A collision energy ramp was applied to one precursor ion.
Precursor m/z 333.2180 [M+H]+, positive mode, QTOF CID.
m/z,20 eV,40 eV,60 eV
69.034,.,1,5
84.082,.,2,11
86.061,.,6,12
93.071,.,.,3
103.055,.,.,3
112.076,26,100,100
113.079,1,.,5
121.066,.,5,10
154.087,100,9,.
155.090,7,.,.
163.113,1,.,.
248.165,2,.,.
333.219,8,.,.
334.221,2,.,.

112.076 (C6H10NO+) becomes the base peak at high energy, while 154.087 (C8H12NO2+) holds that role at low energy.
Main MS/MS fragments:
154.087 C8H12NO2+; 112.076 C6H10NO+; 86.061 C4H8NO+; 84.082 C5H10N+
Formula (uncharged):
C19H28N2O3
Structure, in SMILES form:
CC(C)Oc1ccc(CCNC(=O)CC(C)N2CCCC2=O)cc1
